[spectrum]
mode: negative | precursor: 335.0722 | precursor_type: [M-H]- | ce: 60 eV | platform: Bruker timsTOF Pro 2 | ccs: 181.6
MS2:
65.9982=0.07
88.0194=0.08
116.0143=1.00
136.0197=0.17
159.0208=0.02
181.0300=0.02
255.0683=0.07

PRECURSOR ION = C15H13ClFN4O2-
FORMULA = C15H14ClFN4O2
RDBE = 10
GROUPS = amide, benzene ring, pyrimidine, aryl fluoride, aryl chloride
SMILES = CC(C)c1ncc(Cl)c(C(=O)Nc2ccc(C(N)=O)c(F)c2)n1
